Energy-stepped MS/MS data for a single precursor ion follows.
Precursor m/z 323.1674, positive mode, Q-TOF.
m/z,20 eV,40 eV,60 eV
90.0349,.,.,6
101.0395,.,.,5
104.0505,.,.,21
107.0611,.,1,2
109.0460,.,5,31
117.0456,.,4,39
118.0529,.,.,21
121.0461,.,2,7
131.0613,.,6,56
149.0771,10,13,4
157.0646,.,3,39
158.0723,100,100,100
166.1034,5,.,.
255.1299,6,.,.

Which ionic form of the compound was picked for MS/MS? [M+H]+. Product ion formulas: 158.0723 C9H8N3+; 157.0646 C9H7N3+; 149.0771 C10H10F+; 131.0613 C8H7N2+; 118.0529 C7H6N2+; 117.0456 C7H5N2+; 109.0460 C7H6F+; 104.0505 C7H6N+. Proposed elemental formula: C19H19FN4. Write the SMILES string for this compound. Fc1cccc(C2(CNC(c3cccnc3)c3ncc[nH]3)CC2)c1.
